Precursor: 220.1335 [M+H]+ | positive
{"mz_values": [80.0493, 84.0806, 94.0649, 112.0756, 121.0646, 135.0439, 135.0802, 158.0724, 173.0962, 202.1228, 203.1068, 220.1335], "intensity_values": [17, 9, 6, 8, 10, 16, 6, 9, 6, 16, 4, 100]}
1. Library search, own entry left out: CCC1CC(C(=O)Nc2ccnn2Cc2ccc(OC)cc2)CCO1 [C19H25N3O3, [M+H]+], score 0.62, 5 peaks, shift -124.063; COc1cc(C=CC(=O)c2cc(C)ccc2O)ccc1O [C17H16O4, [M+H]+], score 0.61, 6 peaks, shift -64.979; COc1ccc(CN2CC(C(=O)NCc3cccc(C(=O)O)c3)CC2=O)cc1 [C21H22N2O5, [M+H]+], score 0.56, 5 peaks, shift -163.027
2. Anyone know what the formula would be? C13H17NO2
3. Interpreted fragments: 202.1228 C13H16NO+, 158.0724 C11H10O+, 135.0802 C9H11O+, 135.0439 C8H7O2+, 121.0646 C8H9O+, 112.0756 C6H10NO+, 84.0806 C5H10N+, 80.0493 C5H6N+
4. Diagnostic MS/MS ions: 135.0439 = methylenedioxybenzyl or methoxybenzoyl; 84.0806 = tetrahydropyridinium (piperidine type)
5. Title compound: (4-methoxyphenyl)(piperidin-4-yl)methanone
6. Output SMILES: COc1ccc(C(=O)C2CCNCC2)cc1
7. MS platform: Orbitrap ID-X, MSn scans merged into one pseudo-MS2
8. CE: merged NCE 20/40/45/60
